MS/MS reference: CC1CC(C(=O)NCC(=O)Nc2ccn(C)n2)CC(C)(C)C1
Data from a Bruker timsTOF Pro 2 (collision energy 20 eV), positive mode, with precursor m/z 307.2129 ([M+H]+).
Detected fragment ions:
98.0711 100 C4H8N3+
125.1322 14 C9H17+
140.0704 5 C7H10NO2+
153.1283 16 C10H17O+
178.1222 21 C11H16NO+
185.1895 11
307.2135 40 C16H27N4O2+
